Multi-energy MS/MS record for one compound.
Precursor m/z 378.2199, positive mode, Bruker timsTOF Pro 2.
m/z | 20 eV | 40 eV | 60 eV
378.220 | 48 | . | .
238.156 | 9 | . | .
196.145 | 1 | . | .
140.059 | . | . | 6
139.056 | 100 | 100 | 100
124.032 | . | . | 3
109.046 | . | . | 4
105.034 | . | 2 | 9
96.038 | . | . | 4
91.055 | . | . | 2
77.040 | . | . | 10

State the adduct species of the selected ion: [M+H]+. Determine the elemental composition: C20H28FN3O3. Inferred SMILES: C1CN(Cc2ccc(OC)c(F)c2)CCN1C(=O)C1CCN(C(C)=O)CC1.
